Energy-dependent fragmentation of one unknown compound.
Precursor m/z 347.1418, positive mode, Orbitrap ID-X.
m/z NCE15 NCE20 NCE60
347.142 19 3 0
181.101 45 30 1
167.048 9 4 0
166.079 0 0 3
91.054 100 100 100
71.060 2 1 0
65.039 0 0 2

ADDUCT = [M+H]+
FORMULA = C18H22N2O3S
NAME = N-benzyl-2-[benzyl(methylsulfonyl)amino]-N-methylacetamide
SMILES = CN(Cc1ccccc1)C(=O)CN(Cc1ccccc1)S(C)(=O)=O
